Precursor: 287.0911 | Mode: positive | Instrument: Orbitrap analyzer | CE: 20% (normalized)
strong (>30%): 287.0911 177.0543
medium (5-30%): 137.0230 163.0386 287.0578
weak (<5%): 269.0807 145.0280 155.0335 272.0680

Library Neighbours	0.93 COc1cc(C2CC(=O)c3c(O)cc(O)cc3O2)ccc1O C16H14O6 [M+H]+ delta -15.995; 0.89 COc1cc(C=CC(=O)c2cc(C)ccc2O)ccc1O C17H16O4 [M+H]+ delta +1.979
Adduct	[M+H]+
Candidate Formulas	C16H14O5 (-1.0 ppm), C7H16FN4O5P (-1.4 ppm), C8H16ClFN4O4 (-2.1 ppm), C9H11FN6O4 (+4.3 ppm); 22 CHNOPSFCl formulas within 5 ppm
Formula	C16H14O5
Fragments	269.0807 C16H13O4+, 177.0543 C10H9O3+, 163.0386 C9H7O3+, 145.0280 C9H5O2+, 137.0230 C7H5O3+
Groups	ketone, phenol, methoxy, benzene ring
Smiles	Oc1cc(O)ccc1C(=O)C=Cc1ccc(O)c(OC)c1
Name	Homobutein
Main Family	Fabaceae
